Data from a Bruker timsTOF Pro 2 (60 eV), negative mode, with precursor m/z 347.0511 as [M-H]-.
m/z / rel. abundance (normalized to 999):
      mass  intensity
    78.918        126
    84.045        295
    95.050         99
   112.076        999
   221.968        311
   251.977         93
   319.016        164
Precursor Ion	C15H16BrN4O-
Fragments	221.968 C8H5BrN3-, 112.076 C6H10NO-, 84.045 C4H6NO-
Formula	C15H17BrN4O
Smiles	CC1(C(=O)NCc2nc(-c3ccc(Br)cc3)n[nH]2)CCC1
Name	N-{[3-(4-bromophenyl)-1H-1,2,4-triazol-5-yl]methyl}-1-methylcyclobutane-1-carboxamide
